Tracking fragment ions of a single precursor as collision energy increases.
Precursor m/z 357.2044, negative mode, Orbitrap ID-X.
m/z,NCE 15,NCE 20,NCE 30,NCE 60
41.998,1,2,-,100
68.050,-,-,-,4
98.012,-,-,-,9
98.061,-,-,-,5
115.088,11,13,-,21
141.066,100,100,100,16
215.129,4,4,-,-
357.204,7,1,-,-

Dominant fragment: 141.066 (C6H9N2O2-) at low energy, 41.998 (CNO-) at high energy.
adduct: [M-H]-
formula: C18H26N6O2
smiles: C(C)CC(NC(=O)Nc1cnn(-c2cc(C)ccn2)c1CCC)C(N)=O
